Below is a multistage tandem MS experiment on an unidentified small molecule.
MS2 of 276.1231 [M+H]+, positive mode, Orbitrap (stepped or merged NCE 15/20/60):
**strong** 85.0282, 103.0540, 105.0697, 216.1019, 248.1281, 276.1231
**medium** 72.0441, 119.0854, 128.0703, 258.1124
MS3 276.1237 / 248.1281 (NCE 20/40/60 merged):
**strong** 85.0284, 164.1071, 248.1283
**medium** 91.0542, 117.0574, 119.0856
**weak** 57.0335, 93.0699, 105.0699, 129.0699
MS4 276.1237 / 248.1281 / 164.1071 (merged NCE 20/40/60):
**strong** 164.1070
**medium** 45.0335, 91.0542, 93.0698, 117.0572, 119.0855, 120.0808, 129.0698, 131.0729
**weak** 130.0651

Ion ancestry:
C15H18NO4+, minus CO gives C14H18NO3+, minus C4H4O2 gives C10H14NO+
- Write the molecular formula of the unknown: C15H17NO4
- Which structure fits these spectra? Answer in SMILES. O=C(O)CC1CN(C(=O)C2Cc3ccccc32)CCO1
- Known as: 2-(4-{bicyclo[4.2.0]octa-1,3,5-triene-7-carbonyl}morpholin-2-yl)acetic acid
